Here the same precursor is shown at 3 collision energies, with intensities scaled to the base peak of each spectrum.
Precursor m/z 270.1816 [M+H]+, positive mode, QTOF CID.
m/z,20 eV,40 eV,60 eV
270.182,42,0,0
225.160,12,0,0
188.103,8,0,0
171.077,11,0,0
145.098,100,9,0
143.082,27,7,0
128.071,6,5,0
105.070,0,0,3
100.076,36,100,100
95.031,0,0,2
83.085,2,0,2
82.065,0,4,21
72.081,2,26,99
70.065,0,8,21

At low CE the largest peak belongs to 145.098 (C6H13N2O2+); by high CE, 100.076 (C5H10NO+) is largest.
Which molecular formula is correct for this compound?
C13H23N3O3
Structure, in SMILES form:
CC1CN(C(=O)NCC2(C)CCC2)CC(C(N)=O)O1
Molecule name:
(6R)-6-methyl-N4-[(1-methylcyclobutyl)methyl]morpholine-2,4-dicarboxamide
